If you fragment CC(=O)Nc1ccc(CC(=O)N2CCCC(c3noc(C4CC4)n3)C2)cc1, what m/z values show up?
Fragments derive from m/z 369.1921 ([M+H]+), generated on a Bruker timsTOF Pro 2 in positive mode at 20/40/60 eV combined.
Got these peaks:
dominant: [106.0653	126.1030	194.1295	369.1923]
intermediate: [109.0762	148.0763]
minor: [165.1025	327.1818]
CCS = 182.3
